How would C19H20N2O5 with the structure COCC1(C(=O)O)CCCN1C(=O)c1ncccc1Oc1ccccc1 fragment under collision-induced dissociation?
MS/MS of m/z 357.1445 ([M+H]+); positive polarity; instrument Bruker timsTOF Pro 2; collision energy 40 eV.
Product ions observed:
large: 198.0554 [C12H8NO2+]. medium: 114.0917 [C6H12NO+],142.0655 [C10H8N+],170.0605 [C11H8NO+]. small: 82.0658 [C5H8N+],115.0547.
